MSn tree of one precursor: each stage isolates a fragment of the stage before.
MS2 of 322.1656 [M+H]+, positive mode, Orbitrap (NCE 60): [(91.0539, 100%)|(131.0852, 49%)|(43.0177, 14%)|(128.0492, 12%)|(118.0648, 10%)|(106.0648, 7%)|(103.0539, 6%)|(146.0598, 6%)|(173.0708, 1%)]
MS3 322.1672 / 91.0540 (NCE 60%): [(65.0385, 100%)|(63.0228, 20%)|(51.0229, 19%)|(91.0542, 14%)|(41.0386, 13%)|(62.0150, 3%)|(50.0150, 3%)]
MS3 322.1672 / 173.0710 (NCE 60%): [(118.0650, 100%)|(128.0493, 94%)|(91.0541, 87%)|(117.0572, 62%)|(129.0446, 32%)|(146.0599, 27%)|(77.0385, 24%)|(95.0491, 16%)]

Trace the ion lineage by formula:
C18H20N5O+, minus C11H13N5O gives C7H7+
Question: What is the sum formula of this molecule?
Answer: C18H19N5O
Question: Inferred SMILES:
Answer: c1cccc(Cn2nnc(C(=O)Nc3ccc(C)c(C)c3)c2N)c1
